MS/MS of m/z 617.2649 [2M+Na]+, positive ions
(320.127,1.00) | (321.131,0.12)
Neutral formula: C15H20FNO4
Instrument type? Bruker timsTOF Pro 2
Which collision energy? 40 eV
CCS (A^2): 255.9
